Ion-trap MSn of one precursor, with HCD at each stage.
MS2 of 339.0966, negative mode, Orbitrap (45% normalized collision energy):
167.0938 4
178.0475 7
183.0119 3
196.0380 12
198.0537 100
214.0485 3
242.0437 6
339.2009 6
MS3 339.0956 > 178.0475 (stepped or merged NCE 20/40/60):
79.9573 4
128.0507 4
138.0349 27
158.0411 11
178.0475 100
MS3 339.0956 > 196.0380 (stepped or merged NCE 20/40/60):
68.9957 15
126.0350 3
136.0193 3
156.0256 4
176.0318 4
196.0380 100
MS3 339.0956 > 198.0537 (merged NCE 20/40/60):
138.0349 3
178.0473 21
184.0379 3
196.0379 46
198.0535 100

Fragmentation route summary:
C16H14F3N2O3- -(C6H8FNO3)-> C10H6F2N-
C16H14F3N2O3- -(C6H9NO3)-> C10H5F3N-
C16H14F3N2O3- -(C6H7NO3)-> C10H7F3N-
- What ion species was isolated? [M-H]-
- Suggest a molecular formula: C16H15F3N2O3
- Output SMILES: Cn1c(C(=O)N2CCC(C(=O)O)C2)cc2cc(C(F)(F)F)ccc21
